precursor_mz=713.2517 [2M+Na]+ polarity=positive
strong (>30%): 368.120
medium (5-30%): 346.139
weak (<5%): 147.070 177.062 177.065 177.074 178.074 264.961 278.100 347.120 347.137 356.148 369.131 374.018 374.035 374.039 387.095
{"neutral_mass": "345.1300", "formula": "C15H18F3N3O3", "groups": "amide; aniline nitrogen; benzene ring; trifluoromethyl", "smiles": "CC(C)N(CC(F)(F)F)C(=O)CNc1ccc2oc(=O)n(C)c2c1", "instrument": "Bruker timsTOF Pro 2", "collision_energy": "stepped 20/40/60 eV", "ccs": "251.9"}
